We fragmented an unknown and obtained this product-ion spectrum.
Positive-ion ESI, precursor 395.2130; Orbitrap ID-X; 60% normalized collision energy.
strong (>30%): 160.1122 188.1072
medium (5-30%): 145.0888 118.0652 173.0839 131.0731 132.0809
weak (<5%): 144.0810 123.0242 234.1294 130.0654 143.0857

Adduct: [M+H]+
Formula: C24H27FN2O2
Smiles: CC1(C)C(=O)N(CCN2CCC(C(=O)c3ccc(F)cc3)CC2)c2ccccc21
